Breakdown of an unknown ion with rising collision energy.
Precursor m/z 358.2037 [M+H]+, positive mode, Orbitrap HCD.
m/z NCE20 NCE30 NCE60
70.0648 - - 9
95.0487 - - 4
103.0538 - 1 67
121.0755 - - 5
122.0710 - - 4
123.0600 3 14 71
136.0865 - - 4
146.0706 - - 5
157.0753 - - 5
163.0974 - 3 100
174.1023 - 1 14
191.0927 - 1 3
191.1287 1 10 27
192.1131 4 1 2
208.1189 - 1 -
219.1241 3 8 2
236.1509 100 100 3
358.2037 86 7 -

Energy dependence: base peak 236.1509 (C11H18N5O+) at low CE -> 163.0974 (C8H11N4+) at high CE.
1. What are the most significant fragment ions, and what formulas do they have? 236.1509 C11H18N5O+; 191.1287 C10H15N4+; 174.1023 C10H12N3+; 163.0974 C8H11N4+; 123.0600 C8H8F+; 103.0538 C8H7+
2. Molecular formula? C19H24FN5O
3. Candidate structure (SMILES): c1(C)nc(C(N)=O)nc(N2CCC(NC(C)c3ccccc3F)C2)c1C
4. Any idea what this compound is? 4-[(3R)-3-{[1-(2-fluorophenyl)ethyl]amino}pyrrolidin-1-yl]-5,6-dimethylpyrimidine-2-carboxamide
